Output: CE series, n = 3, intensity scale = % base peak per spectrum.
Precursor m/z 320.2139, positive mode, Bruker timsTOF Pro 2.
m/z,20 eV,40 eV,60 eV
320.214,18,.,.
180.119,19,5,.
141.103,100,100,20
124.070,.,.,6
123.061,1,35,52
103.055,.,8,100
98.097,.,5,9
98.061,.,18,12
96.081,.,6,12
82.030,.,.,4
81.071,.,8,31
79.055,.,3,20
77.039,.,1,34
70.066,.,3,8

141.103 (C7H13N2O+) rules the low-energy spectrum, and 103.055 (C8H7+) rules the high-energy one.
Adduct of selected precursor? [M+H]+
What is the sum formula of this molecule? C18H26FN3O
What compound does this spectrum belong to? 1-cyclopropyl-1-[2-(4-fluorophenyl)ethyl]-3-{2-[(2R)-pyrrolidin-2-yl]ethyl}urea
Tentative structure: O=C(NCCC1CCCN1)N(CCc1ccc(F)cc1)C1CC1
